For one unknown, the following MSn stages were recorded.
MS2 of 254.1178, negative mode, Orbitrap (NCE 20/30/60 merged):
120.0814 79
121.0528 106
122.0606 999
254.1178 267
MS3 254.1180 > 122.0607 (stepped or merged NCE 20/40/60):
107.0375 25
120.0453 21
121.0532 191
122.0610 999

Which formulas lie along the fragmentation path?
C16H16NO2- -(C9H8O)-> C7H8NO-
What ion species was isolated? [M-H]-. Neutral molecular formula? C16H17NO2. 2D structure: Cc1ccc(O)c(NC(=O)CCc2ccccc2)c1.
